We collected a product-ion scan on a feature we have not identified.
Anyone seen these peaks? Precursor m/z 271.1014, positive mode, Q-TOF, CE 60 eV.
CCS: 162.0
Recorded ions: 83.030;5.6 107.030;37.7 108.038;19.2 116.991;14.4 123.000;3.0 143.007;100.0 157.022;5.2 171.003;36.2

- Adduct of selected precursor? [M+H]+
- Formula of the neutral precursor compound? C13H16ClFN2O
- What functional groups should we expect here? amide, primary amine, benzene ring, pyrrolidine, aryl fluoride, aryl chloride
- Elucidated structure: Cc1cc(C(=O)N2CCCC2CN)c(Cl)cc1F
